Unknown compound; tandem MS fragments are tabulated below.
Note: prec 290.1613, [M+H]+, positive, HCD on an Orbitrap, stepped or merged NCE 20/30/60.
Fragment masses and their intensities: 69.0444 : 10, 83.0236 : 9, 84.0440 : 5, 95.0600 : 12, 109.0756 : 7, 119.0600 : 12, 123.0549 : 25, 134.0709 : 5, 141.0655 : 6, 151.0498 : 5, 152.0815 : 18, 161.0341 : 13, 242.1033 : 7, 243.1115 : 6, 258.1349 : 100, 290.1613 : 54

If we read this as [M+H]+, the neutral should be 290.1613 - 1.0073 = 289.1540 Da.
A 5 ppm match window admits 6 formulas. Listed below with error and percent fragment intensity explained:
C14H19N5O2 +0.5 ppm, 97%
C14H27NOS2 +2.1 ppm, 49%
C11H23ClF3N3 +2.6 ppm, 11%
C11H20FN5O3 -3.4 ppm, 82%
C9H20ClN9 +3.5 ppm, 25%
Formula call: C14H19N5O2 | +0.5 ppm | RDBE 8
The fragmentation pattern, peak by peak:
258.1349 C13H16N5O+, loss of methanol (CH4O)
152.0815 C7H10N3O+, loss of C7H10N2O
123.0549 C6H7N2O+, loss of C8H13N3O
119.0600 C7H7N2+, loss of C7H13N3O2
95.0600 C5H7N2+, loss of C9H13N3O2
Structural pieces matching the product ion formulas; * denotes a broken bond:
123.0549 *c1nc(C)cc(OC)n1
95.0600 *c1cc(C)nc(*)n1
So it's COc1cc(C)nc(N2CC(OC)(c3ccnn3C)C2)n1, which fits C14H19N5O2.
